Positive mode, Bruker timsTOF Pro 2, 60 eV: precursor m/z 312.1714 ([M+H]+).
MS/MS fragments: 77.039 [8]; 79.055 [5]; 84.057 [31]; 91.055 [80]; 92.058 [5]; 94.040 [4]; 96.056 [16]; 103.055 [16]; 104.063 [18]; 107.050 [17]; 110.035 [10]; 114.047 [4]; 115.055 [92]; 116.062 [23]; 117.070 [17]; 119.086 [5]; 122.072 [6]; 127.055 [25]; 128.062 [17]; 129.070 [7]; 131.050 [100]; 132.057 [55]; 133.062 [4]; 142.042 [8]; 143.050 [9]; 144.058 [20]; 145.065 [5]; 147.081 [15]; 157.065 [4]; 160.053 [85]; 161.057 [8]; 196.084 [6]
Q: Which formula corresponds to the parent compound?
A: C18H21N3O2
Q: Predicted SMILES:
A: COc1ccccc1C1CC1C(=O)Nc1ccnn1C1CCC1
